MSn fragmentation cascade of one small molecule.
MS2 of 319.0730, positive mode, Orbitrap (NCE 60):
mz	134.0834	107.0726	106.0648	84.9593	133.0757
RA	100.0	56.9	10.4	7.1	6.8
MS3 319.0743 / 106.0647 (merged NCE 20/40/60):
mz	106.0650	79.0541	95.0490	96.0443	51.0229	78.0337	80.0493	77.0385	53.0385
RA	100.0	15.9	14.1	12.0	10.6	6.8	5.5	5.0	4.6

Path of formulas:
C15H15N2O4S+, minus C8H7NO4S gives C7H8N+
Question: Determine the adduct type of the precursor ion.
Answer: [M+H]+
Question: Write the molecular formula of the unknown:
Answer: C15H14N2O4S
Question: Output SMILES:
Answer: C1Cc2cc(NS(=O)(=O)c3cccc4c3OCO4)cnc2C1
